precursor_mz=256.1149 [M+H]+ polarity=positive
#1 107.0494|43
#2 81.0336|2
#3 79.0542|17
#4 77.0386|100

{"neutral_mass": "255.1071", "candidate_formulas": "C13H15F2NO2 (+2.1 ppm), C16H17NS (-2.1 ppm), C8H16ClF2N5 (+5.5 ppm), C10H22ClNO2S (+6.5 ppm); 15 CHNOPSFCl formulas within 10 ppm", "formula": "C13H15F2NO2", "precursor_ion": "C13H16F2NO2+", "diagnostic_ions": "77.0386 = phenyl", "smiles": "CC1C(C(=O)N(C)Cc2cccc(O)c2)C1(F)F", "name": "rac-(1R,3S)-2,2-difluoro-N-[(3-hydroxyphenyl)methyl]-N,3-dimethylcyclopropane-1-carboxamide", "instrument": "Bruker timsTOF Pro 2", "collision_energy": "60 eV", "ccs": "153.3"}
